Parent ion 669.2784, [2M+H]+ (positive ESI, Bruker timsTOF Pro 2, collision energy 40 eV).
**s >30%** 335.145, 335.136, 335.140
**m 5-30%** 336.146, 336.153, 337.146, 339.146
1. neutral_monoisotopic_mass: 334.1351
2. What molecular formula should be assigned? C17H22N2O3S
3. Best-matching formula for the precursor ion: C34H45N4O6S2+
